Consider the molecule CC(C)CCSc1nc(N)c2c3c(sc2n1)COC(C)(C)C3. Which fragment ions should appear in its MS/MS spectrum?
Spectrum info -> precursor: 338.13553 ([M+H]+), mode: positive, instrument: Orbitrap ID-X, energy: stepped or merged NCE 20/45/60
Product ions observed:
151.03220=26  210.01542=22  268.05734=22  280.09390=7  338.13553=100
